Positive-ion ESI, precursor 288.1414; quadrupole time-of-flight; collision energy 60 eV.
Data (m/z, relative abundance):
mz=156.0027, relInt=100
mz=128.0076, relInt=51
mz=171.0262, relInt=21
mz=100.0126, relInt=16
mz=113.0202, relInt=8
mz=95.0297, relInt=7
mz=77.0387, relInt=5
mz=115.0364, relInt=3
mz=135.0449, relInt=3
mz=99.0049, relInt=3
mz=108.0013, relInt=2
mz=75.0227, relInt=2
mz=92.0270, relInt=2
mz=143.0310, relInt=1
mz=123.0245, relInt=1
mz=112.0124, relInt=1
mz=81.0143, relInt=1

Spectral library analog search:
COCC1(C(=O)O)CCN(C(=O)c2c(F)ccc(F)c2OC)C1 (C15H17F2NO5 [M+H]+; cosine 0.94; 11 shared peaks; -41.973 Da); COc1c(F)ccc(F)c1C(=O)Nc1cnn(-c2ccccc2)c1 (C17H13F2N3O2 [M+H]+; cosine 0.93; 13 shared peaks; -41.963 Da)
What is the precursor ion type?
[M+H]+
State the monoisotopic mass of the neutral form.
287.1333
Candidate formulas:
C9H17N7O4 (-0.3 ppm), C14H19F2NO3 (+2.9 ppm), C8H21N3O8 (+4.4 ppm), C14H22FNO2S (-4.9 ppm); 23 CHNOPSFCl formulas within 10 ppm
What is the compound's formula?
C14H19F2NO3
What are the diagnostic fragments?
77.0387 = phenyl
Predicted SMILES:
COc1c(F)ccc(F)c1C(=O)NCCC(O)C(C)C
Assigned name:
3,6-difluoro-N-(3-hydroxy-4-methylpentyl)-2-methoxybenzamide
